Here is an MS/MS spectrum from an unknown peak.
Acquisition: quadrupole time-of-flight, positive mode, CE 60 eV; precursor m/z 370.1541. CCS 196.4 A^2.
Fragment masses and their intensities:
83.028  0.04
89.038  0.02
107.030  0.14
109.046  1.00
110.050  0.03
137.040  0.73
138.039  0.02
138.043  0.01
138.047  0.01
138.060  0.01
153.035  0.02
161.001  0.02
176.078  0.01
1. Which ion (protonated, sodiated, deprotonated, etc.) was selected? [M+Na]+
2. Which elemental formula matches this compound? C18H22FN3O3
3. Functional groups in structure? amide; benzene ring; pyrrolidine; aryl fluoride
4. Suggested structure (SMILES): Cc1nc(C2CCCN2C(=O)c2ccc(F)c(COC(C)C)c2)no1
5. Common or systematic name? 3-(1-{4-fluoro-3-[(propan-2-yloxy)methyl]benzoyl}pyrrolidin-2-yl)-5-methyl-1,2,4-oxadiazole
